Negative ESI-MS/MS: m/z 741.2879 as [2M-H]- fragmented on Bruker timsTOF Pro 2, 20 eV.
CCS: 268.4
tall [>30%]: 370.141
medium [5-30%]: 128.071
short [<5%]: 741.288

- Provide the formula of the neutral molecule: C19H21N3O5
- MS2 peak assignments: 370.141 C19H20N3O5-, 128.071 C6H10NO2-
- Proposed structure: COc1ccc(Oc2ccc(NC(=O)N3CCCC(C(=O)O)C3)cn2)cc1
- Common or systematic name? 1-{[6-(4-methoxyphenoxy)pyridin-3-yl]carbamoyl}piperidine-3-carboxylic acid
